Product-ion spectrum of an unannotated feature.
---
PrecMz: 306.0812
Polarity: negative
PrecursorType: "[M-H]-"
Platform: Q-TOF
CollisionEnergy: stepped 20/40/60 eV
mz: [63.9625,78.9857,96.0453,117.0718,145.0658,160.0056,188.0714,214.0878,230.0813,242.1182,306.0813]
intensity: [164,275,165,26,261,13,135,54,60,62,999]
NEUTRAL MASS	307.0878
PRECURSOR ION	C15H16NO4S-
FRAGMENTS	242.1182 C15H16NO2-, 214.0878 C13H12NO2-, 188.0714 C11H10NO2-, 145.0658 C10H9O-, 96.0453 C5H6NO-, 78.9857 CH3O2S-, 63.9625 O2S-
NEUTRAL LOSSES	O2S (sulfur dioxide) to 242.1182
FORMULA	C15H17NO4S
RDBE	8
GROUPS	amide; benzene ring; furan
SMILES	Cc1ccc2c(C)c(C(=O)NC3CCS(=O)(=O)C3)oc2c1
